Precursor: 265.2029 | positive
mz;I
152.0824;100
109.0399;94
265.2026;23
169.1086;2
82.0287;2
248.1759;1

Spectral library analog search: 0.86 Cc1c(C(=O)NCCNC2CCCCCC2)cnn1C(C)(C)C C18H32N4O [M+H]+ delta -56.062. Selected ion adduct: [M+H]+. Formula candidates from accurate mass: C11H25FN4O2 (-2.0 ppm), C14H24N4O (+2.3 ppm), C12H29N2O2P (-3.9 ppm), C13H28O5 (+7.4 ppm), C7H21FN10 (+8.2 ppm); 6 CHNOPSFCl formulas within 10 ppm. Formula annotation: C14H24N4O. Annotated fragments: 152.0824 C7H10N3O+; 109.0399 C5H5N2O+. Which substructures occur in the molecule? amide, secondary amine, pyrazole. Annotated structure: Cn1cc(C(=O)NCCNC2CCCCCC2)cn1. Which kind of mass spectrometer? Bruker timsTOF Pro 2. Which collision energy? stepped 20/40/60 eV. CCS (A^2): 168.5.
